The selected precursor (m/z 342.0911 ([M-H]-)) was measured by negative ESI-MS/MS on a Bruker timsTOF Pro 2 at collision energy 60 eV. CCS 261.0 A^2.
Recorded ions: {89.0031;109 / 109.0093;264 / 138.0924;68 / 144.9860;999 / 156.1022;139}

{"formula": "C16H19ClFNO4", "fragments": "156.1022 C8H14NO2-; 144.9860 C6H3ClFO-; 109.0093 C6H2FO-", "smiles": "O=C(O)CCC1CCCCN1C(=O)COc1ccc(F)cc1Cl", "name": "3-{1-[2-(2-chloro-4-fluorophenoxy)acetyl]piperidin-2-yl}propanoic acid"}
